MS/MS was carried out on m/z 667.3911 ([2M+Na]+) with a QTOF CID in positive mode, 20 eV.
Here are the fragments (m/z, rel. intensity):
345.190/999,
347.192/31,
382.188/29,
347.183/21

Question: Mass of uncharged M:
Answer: 322.2005
Question: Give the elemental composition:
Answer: C16H26N4O3
Question: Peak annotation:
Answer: 345.190 C16H26N4NaO3+
